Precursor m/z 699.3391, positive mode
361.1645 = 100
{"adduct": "[2M+Na]+", "formula": "C19H22N4O2", "precursor_ion": "C38H44N8NaO4+", "fragments": "361.1645 C19H22N4NaO2+", "instrument": "Bruker timsTOF Pro 2", "collision_energy": "40 eV", "ccs": "253.4"}
